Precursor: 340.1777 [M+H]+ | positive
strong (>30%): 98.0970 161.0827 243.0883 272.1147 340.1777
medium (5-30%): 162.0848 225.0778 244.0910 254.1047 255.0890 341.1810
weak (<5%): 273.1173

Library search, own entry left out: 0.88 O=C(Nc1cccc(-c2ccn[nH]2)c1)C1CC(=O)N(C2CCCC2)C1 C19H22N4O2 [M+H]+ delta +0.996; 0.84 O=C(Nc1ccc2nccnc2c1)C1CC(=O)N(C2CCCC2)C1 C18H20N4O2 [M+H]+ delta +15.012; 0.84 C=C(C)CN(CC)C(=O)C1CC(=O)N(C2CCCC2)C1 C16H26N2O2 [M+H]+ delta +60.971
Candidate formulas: C13H24F3N5S (-0.1 ppm), C15H30FNO2S2 (+0.7 ppm), C18H21N5O2 (+2.6 ppm); 33 CHNOPSFCl formulas within 10 ppm
Which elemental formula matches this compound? C18H21N5O2
Structural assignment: O=C(Nc1ccccc1-c1nnc[nH]1)C1CC(=O)N(C2CCCC2)C1
Which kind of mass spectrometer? Bruker timsTOF Pro 2
Collision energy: 20 eV
CCS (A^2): 178.5
